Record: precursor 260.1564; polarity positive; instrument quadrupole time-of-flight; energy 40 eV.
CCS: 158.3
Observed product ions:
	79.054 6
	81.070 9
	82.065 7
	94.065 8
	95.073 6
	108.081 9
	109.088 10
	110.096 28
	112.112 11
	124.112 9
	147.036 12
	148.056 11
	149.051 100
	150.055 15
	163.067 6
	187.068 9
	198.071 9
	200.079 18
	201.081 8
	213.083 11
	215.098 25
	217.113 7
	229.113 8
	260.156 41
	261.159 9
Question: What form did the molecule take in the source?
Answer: [M+H]+
Question: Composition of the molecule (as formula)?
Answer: C15H18FN3
Question: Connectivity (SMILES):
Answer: C1C2CN(c3cccc(F)c3C#N)CC2CCN1C
